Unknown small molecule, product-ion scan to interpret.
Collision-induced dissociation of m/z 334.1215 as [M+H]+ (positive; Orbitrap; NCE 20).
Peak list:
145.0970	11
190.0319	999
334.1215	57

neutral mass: 333.1147
precursor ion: C16H20N3O3S+
formula: C16H19N3O3S
rdbe: 9
groups: amide; alcohol; benzene ring; piperidine; thiazole
smiles: O=C(CCc1nc2ccccc2s1)N1CCC(O)(C(N)=O)CC1
name: 1-[3-(1,3-benzothiazol-2-yl)propanoyl]-4-hydroxypiperidine-4-carboxamide
